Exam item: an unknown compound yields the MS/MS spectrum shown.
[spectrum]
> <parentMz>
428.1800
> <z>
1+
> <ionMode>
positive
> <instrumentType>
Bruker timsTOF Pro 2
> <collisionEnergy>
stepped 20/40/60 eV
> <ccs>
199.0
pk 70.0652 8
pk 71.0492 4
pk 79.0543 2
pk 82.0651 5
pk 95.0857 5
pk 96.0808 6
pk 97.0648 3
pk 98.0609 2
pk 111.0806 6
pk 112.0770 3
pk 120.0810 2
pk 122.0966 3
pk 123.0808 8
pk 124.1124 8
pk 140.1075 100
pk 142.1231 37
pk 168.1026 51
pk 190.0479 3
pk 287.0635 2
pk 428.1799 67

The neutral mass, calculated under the [M+H]+ assumption, is 428.1800 - 1.0073 = 427.1727 Da.
There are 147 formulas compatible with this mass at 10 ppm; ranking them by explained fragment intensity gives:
C15H22FN9O5 -0.2 ppm, 97%
C20H24F3N3O4 +1.9 ppm, 97%
C18H21N9O4 +2.5 ppm, 97%
In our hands C20H24F3N3O4 and C18H21N9O4 covered the product ions equally; we went with C20H24F3N3O4 (+1.9 ppm, RDBE 9).
Assign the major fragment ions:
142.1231 C8H16NO+, loss of C12H9F3N2O3
140.1075 C8H14NO+, loss of C12H11F3N2O3
124.1124 C8H14N+, loss of C12H11F3N2O4
123.0808 C8H11O+, loss of C12H14F3N3O3
111.0806 C7H11O+, loss of C13H14F3N3O3
96.0808 C6H10N+, loss of C14H15F3N2O4
70.0652 C4H8N+, loss of C16H17F3N2O4; pyrrolinium (proline/pyrrolidine immonium)
Fragment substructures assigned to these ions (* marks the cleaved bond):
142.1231 *N1CCCC1C1CCCO1
140.1075 *N1CCCC1C1CCCO1
123.0808 *CCCC(*)C1CCCO1
111.0806 *CCC(*)C1CCCO1
The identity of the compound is C1(=O)C(NC(=O)N2CCCC2C2CCCO2)CCN1c1cccc(OC(F)(F)F)c1, formula C20H24F3N3O4.
